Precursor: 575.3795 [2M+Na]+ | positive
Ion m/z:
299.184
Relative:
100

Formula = C15H24N4O
Rdbe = 6
Instrument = Bruker timsTOF Pro 2
Collision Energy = 20 eV
